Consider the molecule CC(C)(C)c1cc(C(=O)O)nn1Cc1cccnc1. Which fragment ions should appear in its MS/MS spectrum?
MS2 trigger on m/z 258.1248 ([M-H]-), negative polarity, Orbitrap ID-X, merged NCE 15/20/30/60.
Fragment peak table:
strong [over 30%]: 214.1342 [C13H16N3-] | medium [5 to 30%]: 131.0610 [C8H7N2-], 198.1032 [C12H12N3-], 212.1188 [C13H14N3-], 258.1238 [C14H16N3O2-]
